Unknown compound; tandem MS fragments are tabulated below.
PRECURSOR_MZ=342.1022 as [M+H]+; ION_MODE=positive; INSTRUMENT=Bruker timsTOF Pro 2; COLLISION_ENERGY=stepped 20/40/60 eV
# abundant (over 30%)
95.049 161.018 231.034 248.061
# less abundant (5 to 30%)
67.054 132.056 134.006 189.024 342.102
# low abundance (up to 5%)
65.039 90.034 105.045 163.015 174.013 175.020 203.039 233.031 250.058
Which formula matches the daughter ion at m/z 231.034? C10H7N4OS+
Neutral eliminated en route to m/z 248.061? C6H6O
What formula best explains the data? C16H15N5O2S
Total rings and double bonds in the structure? 12
Which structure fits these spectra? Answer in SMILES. CC(NC(=O)CSc1nnc2[nH]c3ccccc3n12)c1ccco1
